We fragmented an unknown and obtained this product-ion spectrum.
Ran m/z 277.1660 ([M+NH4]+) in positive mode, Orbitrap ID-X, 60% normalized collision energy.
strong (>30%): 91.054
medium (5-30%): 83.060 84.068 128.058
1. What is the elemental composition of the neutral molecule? C14H17N3O2
2. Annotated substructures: secondary amine, nitrile, carbamate, benzene ring, piperazine
3. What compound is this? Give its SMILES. N#CCC1CNCCN1C(=O)OCc1ccccc1
